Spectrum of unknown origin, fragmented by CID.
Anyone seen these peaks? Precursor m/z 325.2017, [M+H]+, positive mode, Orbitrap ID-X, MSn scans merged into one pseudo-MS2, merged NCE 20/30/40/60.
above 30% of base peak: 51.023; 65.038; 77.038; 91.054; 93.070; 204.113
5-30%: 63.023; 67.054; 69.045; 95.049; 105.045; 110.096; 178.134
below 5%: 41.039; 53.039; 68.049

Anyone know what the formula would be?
C19H24N4O
Assigned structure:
Cc1ccc(NC(=O)N2C3CCC2CC(n2cccn2)C3)cc1C
